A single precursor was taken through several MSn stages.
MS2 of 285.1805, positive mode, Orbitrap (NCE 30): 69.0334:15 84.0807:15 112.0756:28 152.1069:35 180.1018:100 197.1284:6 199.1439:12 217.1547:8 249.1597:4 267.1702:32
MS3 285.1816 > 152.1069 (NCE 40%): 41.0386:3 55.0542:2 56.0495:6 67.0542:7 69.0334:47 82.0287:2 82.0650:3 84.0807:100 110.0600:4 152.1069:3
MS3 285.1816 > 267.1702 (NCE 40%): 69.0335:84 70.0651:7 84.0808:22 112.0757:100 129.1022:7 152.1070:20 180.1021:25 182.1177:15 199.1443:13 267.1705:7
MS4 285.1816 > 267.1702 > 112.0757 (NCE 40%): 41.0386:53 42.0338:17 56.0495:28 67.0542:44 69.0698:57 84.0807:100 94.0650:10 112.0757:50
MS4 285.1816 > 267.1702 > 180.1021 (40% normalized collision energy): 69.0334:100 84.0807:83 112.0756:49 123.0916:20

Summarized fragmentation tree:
C14H25N2O4+ -(C5H11NO3)-> C9H14NO+
C14H25N2O4+ -(H2O)-> C14H23N2O3+ -(C8H13NO2)-> C6H10NO+
C14H25N2O4+ -(H2O)-> C14H23N2O3+ -(C4H9NO)-> C10H14NO2+
Question: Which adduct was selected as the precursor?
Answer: [M+H]+
Question: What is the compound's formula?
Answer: C14H24N2O4
Question: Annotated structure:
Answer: CC(O)(CO)CNC(=O)C1CCCN(C(=O)C2CC2)C1
